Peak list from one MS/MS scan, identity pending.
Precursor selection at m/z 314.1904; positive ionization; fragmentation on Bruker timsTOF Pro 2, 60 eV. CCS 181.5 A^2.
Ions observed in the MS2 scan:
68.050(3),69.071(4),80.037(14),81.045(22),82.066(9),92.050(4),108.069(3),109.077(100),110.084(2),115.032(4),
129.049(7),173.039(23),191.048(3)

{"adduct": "[M+H]+", "formula": "C15H27N3O2S", "rdbe": "4", "smiles": "CCn1cc(S(=O)(=O)N(C)C2CCC(C)(C)CC2)nc1C", "name": "N-(4,4-dimethylcyclohexyl)-1-ethyl-N,2-dimethyl-1H-imidazole-4-sulfonamide"}
